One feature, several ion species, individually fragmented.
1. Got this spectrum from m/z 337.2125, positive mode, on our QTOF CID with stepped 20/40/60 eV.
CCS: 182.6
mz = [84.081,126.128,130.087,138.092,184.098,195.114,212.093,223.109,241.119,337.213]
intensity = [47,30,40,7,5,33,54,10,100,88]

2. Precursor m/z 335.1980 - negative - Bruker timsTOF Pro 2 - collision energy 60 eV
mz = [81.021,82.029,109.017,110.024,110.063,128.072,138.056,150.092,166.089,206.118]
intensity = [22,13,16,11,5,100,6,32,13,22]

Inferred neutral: 336.2052 from 337.2125 as [M+H]+; 336.2053 from 335.1980 as [M-H]-
formula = C18H28N2O4
fragments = from the [M-H]- precursor, 206.118 C12H16NO2-; 166.089 C9H12NO2-; 150.092 C9H12NO-; 128.072 C6H10NO2-; 109.017 C5H3NO2-
smiles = O=C(O)C1CCCCN1C(=O)C1CC(=O)N(C2CCCCCC2)C1
